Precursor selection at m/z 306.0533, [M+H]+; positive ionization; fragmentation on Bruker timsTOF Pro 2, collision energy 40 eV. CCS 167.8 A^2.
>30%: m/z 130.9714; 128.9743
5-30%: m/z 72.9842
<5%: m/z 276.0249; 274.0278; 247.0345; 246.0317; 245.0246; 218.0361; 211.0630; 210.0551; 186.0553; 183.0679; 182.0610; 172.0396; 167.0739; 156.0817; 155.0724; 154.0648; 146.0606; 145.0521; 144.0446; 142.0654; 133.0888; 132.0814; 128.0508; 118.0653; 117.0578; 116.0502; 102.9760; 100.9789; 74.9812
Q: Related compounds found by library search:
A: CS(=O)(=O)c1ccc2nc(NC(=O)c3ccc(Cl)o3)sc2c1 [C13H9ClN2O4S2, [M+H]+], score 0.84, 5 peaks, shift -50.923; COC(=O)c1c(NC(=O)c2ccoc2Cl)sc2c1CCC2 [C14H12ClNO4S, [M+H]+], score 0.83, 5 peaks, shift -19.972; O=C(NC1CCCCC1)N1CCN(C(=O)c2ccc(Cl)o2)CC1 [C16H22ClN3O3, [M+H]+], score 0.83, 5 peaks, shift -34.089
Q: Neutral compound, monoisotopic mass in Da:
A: 305.0455
Q: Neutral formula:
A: C15H12ClNO4
Q: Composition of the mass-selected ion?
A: C15H13ClNO4+
Q: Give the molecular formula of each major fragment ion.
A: 211.0630 C13H9NO2+; 146.0606 C9H8NO+; 128.9743 C5H2ClO2+; 118.0653 C8H8N+; 72.9842 C3H2Cl+
Q: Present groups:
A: ester; amide; methoxy; benzene ring; furan; aryl chloride
Q: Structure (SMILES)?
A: c1cc2c(cc1C(=O)OC)CCN2C(=O)c1ccc(Cl)o1
